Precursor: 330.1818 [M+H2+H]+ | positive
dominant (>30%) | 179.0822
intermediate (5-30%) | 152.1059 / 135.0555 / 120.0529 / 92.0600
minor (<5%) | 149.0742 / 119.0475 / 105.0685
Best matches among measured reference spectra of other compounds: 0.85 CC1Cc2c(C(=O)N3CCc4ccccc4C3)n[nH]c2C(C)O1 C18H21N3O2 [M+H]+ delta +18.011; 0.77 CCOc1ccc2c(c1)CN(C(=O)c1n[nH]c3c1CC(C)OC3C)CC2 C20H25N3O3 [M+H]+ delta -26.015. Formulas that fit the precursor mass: C18H21N3O3 (+1.8 ppm), C13H27F2N3S2 (-7.9 ppm), C14H17N9O (+10.0 ppm); 36 CHNOPSFCl formulas within 10 ppm. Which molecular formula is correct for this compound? C18H21N3O3. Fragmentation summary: 179.0822 C9H11N2O2+; 152.1059 C9H14NO+; 135.0555 C7H7N2O+. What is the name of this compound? (2R,3S)-3-(3-cyclopropyl-1,2,4-oxadiazol-5-yl)-2-methyl-4-(2-methylbenzoyl)morpholine. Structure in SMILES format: Cc1ccccc1C(=O)N1CCOC(C)C1c1nc(C2CC2)no1. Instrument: Bruker timsTOF Pro 2. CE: 40 eV. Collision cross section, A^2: 182.1.
